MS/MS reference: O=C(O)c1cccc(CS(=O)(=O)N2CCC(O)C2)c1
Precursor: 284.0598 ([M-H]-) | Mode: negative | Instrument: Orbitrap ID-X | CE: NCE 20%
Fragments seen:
> 30 %: [212.038 / 284.059]
5–30 %: [149.024 / 155.017 / 240.069]
≤ 5 %: [63.962]
